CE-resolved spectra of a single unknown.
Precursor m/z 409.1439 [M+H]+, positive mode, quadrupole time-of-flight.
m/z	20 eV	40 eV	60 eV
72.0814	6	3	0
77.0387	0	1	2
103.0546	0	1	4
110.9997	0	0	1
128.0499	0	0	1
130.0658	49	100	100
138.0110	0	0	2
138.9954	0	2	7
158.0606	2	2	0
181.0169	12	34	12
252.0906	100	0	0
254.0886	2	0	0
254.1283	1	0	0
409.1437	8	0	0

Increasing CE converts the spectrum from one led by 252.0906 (C12H15ClN3O+) to one led by 130.0658 (C9H8N+).
1. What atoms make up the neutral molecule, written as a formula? C22H21ClN4O2
2. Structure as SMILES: CCCN(Cc1nnc(-c2ccccc2Cl)o1)C(=O)Cc1c[nH]c2ccccc12
3. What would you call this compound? N-{[5-(2-chlorophenyl)-1,3,4-oxadiazol-2-yl]methyl}-2-(1H-indol-3-yl)-N-propylacetamide
